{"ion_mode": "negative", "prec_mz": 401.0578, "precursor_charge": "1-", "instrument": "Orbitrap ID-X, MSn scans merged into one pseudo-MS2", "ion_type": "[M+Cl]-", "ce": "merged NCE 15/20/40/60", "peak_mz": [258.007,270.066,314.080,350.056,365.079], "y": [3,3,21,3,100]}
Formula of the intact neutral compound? C19H15ClN4O2
Superclass/class: Organoheterocyclic compounds > Indoles and derivatives > Pyridoindoles
Structure, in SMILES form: COc1c(Cl)cc2c([nH]c3cnccc32)c1NC(=O)c1cccnc1C
